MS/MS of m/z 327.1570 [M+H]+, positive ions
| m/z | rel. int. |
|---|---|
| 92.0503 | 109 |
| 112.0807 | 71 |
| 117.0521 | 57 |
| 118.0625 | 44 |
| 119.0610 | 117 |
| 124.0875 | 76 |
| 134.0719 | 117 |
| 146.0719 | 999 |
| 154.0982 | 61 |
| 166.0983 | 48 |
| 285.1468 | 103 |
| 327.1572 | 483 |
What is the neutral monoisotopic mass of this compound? 326.1491
Formula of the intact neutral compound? C16H18N6O2
Note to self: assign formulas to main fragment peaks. 285.1468 C14H17N6O+, 146.0719 C8H8N3+, 134.0719 C7H8N3+, 124.0875 C6H10N3+, 92.0503 C6H6N+
Which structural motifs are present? lactam; pyridine; pyrazole
Putative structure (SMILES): CCN1CC(c2noc(Cn3ncc4cc(C)cnc43)n2)CC1=O
Which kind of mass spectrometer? Bruker timsTOF Pro 2
Energy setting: stepped 20/40/60 eV
CCS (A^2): 171.8
